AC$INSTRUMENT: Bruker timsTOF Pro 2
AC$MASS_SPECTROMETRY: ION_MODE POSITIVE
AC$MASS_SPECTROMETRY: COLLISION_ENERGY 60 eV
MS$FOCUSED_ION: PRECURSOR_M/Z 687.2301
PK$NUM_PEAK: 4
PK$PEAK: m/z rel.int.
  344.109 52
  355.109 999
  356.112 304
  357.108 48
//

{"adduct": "[2M+Na]+", "formula": "C17H20N2O3S"}
